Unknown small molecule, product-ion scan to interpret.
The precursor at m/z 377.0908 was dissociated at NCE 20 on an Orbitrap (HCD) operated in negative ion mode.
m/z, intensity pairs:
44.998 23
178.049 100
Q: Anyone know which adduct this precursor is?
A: [M+HCOO]-
Q: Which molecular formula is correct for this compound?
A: C17H17ClN2O3
Q: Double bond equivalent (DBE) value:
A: 10
Q: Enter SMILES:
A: Cc1ccc(N2CC(C(=O)NCc3ccco3)CC2=O)cc1Cl
